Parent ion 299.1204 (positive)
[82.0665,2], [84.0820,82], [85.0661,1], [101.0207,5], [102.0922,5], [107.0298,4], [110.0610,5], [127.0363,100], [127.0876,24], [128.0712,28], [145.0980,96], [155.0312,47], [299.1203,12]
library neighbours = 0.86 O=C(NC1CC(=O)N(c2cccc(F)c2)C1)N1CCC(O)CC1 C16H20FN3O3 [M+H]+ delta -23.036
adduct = [M+H]+
formula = C14H16F2N2O3
fragments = 145.0980 C6H13N2O2+, 127.0363 C7H5F2+, 84.0820 C5H10N+
diagnostic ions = 84.0820 = tetrahydropyridinium (piperidine type)
smiles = O=C(NC1COc2cc(F)cc(F)c21)N1CCCC(O)C1
instrument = Bruker timsTOF Pro 2
collision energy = 20/40/60 eV combined
ccs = 163.0
